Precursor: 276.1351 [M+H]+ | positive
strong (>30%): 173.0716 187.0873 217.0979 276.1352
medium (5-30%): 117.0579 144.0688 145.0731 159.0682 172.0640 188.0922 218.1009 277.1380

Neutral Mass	275.1270
Candidate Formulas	C14H17N3O3 (+3.0 ppm), C13H22ClNO3 (-3.6 ppm), C8H19F2N3O5 (-5.3 ppm), C14H17F4N (-6.9 ppm), C14H20ClF2N (+9.4 ppm); 17 CHNOPSFCl formulas within 10 ppm
Formula	C14H17N3O3
Precursor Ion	C14H18N3O3+
Smiles	CNC(=O)C(O)CNc1ccnc2ccc(OC)cc12
Instrument	Bruker timsTOF Pro 2
Collision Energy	stepped 20/40/60 eV
Ccs	162.0
